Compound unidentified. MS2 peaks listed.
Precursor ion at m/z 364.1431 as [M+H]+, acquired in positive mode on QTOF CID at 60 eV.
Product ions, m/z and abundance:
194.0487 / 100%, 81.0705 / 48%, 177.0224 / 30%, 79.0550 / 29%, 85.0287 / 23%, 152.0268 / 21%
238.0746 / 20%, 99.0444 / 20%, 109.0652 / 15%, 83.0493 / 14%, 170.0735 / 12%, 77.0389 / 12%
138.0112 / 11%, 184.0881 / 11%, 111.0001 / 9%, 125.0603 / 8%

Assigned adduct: [M+H]+. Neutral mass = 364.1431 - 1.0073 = 363.1358 Da.
Neutral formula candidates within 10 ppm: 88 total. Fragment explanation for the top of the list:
C13H19F2N5O5 +1.1 ppm, 100%
C16H21N5O3S -1.9 ppm, 100%
C18H22ClN3O3 +2.4 ppm, 100%
C14H15F2N9O -2.6 ppm, 100%
C17H22N3O4P +2.8 ppm, 100%
Explained-intensity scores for C18H22ClN3O3 and C13H19F2N5O5 are indistinguishable; the molecular formula is C18H22ClN3O3 (+2.4 ppm, RDBE 9).
Proposed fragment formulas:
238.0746 C11H13ClN3O+, loss of C7H10O2
194.0487 C9H9ClN3+, loss of C9H14O3
177.0224 C9H6ClN2+, loss of C9H17NO3
109.0652 C7H9O+, loss of C11H14ClN3O2
99.0444 C5H7O2+, loss of C13H16ClN3O
85.0287 C4H5O2+, loss of C14H18ClN3O
83.0493 C5H7O+, loss of C13H16ClN3O2
81.0705 C6H9+, loss of C12H14ClN3O3
79.0550 C6H7+, loss of C12H16ClN3O3
Suggested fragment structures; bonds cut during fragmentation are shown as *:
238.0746 *Nc1cc(-c2ccc(Cl)cc2)nn1CCO
194.0487 *Nc1cc(-c2ccc(Cl)cc2)nn1*
177.0224 *c1cc(-c2ccc(Cl)cc2)nn1*
83.0493 *C1CCCOC1
This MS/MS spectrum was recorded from O=C(CC1CCCOC1)Nc1cc(-c2ccc(Cl)cc2)nn1CCO, which has the formula C18H22ClN3O3.
